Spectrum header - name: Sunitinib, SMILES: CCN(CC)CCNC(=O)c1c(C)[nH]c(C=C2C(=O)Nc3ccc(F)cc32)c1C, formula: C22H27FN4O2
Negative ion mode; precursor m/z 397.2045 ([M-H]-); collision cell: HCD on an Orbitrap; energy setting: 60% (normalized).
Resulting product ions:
moderate (5-30%): 149.0274; 212.0746 [C13H9FN2-]; 253.0772; 254.0851; 310.0987 | major (>30%): 41.9981 [CNO-]; 255.0929; 296.0829
